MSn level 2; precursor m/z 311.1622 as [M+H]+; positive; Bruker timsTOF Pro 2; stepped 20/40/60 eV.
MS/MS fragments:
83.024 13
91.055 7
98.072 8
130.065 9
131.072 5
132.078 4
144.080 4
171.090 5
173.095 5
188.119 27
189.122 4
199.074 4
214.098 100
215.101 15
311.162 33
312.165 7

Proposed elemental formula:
C16H18N6O
Translate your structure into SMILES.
Cc1ccccc1-c1cc(NC(=O)Nc2cnn(C)c2)n(C)n1
